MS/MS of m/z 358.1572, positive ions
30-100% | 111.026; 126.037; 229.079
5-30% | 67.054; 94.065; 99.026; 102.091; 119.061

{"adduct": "[M+H]+", "formula": "C19H23N3O2S", "precursor_ion": "C19H24N3O2S+", "fragments": "229.079 C13H13N2S+, 126.037 C6H8NS+, 102.091 C5H12NO+, 94.065 C6H8N+, 67.054 C5H7+", "smiles": "CC1CN(C(=O)C2CCCc3sc(Nc4ccccc4)nc32)CCO1", "instrument": "Orbitrap ID-X", "collision_energy": "NCE 60"}
